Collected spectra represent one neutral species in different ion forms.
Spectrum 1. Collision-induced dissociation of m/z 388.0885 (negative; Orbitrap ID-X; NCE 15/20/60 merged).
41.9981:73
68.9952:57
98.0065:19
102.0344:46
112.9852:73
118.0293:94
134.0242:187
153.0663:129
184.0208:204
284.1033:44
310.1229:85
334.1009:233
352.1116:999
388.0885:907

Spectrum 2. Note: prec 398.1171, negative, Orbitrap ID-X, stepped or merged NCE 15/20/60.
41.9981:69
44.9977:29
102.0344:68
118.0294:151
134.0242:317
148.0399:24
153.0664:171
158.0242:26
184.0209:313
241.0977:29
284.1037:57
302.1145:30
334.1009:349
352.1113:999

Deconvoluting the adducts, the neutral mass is 353.1191 from 388.0885 as [M+Cl]-; 353.1189 from 398.1171 as [M+HCOO]-.
formula	C16H17F2N3O4
fragments	from the [M+HCOO]- precursor, 352.1113 C16H16F2N3O4-, 334.1009 C16H14F2N3O3-, 153.0664 C7H9N2O2-, 134.0242 C7H4NO2-, 118.0294 C7H4NO-
smiles	NC(=O)C1(NC(=O)CN2C(=O)C(F)(F)Oc3ccccc32)CCCC1
